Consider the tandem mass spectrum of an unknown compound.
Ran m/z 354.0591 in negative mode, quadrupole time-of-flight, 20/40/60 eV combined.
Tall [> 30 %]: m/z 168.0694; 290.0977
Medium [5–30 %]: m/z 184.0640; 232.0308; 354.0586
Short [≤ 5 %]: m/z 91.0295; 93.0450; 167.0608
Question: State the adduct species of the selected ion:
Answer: [M-H]-
Question: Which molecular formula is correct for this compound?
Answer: C14H17N3O4S2
Question: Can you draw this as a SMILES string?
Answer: CCN(C)S(=O)(=O)c1ccc(S(=O)(=O)Nc2ccccn2)cc1
